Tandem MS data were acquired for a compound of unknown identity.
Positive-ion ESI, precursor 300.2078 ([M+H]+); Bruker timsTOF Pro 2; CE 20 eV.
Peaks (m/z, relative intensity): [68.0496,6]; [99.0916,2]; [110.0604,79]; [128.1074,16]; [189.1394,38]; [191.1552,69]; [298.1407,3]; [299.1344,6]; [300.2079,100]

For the [M+H]+ case the neutral comes to 300.2078 - 1.0073 = 299.2005 Da.
The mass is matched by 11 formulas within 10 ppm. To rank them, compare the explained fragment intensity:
C18H25N3O +2.5 ppm, 96%
C15H26FN3O2 -1.3 ppm, 79%
C15H29N3OS -8.7 ppm, 79%
C8H23F2N9O +3.9 ppm, 57%
C18H25N3O explains the most fragment signal, so it is taken as the formula (+2.5 ppm, 8 rings plus double bonds).
Major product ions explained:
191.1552 C12H19N2+, loss of C6H7NO
189.1394 C12H17N2+, loss of C6H9NO
110.0604 C6H8NO+, loss of C12H18N2
68.0496 C4H6N+, loss of C14H20N2O
Fragment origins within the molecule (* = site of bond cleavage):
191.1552 *N1CCN(CCc2ccccc2)CC1
189.1394 *N1CCN(CCc2ccccc2)CC1
110.0604 *Cc1c(C)noc1C
Structure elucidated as Cc1noc(C)c1CN1CCN(CCc2ccccc2)CC1; its formula is C18H25N3O.
